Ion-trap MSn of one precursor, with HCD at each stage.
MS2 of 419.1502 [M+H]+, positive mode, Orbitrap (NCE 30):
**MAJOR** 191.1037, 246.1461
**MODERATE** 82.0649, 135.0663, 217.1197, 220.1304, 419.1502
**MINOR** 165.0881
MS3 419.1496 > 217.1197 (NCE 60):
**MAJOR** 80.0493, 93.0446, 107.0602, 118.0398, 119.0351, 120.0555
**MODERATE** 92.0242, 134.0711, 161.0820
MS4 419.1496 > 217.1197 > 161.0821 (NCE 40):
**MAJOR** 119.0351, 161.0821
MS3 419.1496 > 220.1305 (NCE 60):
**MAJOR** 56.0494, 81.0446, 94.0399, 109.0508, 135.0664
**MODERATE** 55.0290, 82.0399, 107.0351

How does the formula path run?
C18H21ClFN8O+ -(C8H8ClFN2O)-> C10H13N6+ -(C2H4N2)-> C8H9N4+
C18H21ClFN8O+ -(C9H7ClFNO)-> C9H14N7+
{"formula": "C18H20ClFN8O", "smiles": "CCn1nnc2c(N3CCN(CC(=O)Nc4ccc(F)c(Cl)c4)CC3)ncnc21"}
